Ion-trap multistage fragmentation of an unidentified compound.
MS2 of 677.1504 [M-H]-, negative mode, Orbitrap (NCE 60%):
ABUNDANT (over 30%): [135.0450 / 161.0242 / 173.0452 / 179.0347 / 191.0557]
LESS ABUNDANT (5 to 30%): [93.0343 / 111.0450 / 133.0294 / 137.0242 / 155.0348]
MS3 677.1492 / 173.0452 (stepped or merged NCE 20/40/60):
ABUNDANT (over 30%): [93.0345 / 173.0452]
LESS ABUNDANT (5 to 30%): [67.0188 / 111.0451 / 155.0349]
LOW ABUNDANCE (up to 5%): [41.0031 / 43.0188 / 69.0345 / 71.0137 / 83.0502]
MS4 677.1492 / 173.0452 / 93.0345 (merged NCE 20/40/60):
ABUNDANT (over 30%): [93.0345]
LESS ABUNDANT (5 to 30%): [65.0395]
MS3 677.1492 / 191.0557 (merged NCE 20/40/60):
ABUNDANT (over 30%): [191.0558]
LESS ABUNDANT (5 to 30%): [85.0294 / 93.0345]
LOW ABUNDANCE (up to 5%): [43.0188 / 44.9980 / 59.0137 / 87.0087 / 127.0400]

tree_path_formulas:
C34H29O15-, minus C27H20O10 gives C7H9O5-, minus CH4O4 gives C6H5O-
Q: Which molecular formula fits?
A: C34H30O15
Q: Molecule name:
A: 3,4,5-tricaffeoylquinic acid
Q: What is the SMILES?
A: O=C(C=Cc1ccc(O)c(O)c1)OC1CC(O)(C(=O)O)CC(OC(=O)C=Cc2ccc(O)c(O)c2)C1OC(=O)C=Cc1ccc(O)c(O)c1
